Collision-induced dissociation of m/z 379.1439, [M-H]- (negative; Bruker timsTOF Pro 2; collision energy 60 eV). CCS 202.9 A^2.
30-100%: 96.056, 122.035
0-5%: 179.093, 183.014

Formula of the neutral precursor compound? C17H24N4O4S
State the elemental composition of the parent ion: C17H23N4O4S-
Formula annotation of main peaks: 179.093 C8H11N4O-; 122.035 C5H4N3O-; 96.056 C4H6N3-
Can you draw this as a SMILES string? CCN(CC(=O)Nc1cc(C)nn1C1CCS(=O)(=O)C1)Cc1ccoc1
